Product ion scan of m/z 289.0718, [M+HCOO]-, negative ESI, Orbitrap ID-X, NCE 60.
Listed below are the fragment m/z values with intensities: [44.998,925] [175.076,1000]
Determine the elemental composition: C14H12O4
Proposed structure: Oc1cc(O)cc(C=Cc2ccc(O)cc2O)c1
Name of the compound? Oxyresveratrol
Where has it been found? Veratrum grandiflorum, Morus alba, Milicia excelsa, Maclura pomifera, among others
